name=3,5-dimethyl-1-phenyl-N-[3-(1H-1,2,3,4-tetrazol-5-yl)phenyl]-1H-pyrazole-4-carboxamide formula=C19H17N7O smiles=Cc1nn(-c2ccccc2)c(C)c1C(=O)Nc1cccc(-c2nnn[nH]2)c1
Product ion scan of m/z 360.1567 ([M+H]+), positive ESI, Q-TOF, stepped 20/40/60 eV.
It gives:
77.038 4
117.044 5
118.066 11
130.066 13
159.056 7
173.108 14
199.087 100
332.150 50
Collision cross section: 195.3
